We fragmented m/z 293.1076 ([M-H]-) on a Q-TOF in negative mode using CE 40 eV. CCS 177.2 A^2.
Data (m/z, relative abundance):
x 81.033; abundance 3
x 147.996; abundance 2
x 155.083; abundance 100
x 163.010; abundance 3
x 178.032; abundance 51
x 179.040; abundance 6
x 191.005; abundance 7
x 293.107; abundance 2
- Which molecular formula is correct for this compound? C13H18N4O2S
- Please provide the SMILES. c1(NC(=O)C(CCC)OC)nc(-c2cnn(C)c2)cs1
